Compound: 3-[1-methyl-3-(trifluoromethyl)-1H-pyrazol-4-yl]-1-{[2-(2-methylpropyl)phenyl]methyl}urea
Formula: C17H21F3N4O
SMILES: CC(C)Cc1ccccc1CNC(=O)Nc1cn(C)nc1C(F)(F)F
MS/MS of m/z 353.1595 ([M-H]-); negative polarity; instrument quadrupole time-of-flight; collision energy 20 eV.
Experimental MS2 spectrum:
     peak_mz    abundance   assignment
    149.0206            2
    160.1128           11     C11H14N-
    164.0440          100    C5H5F3N3-
    188.1081            7    C12H14NO-
    353.1607           43 C17H20F3N4O-
